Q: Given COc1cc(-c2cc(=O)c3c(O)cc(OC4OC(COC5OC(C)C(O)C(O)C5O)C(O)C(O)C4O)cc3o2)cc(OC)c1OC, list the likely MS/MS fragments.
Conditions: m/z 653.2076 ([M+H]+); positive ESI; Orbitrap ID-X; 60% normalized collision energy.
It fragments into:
85.0280:66 255.0655:212 256.0731:184 284.0685:999 299.0551:84 301.0710:110 311.0551:102 315.0506:492 329.0662:332 345.0973:723
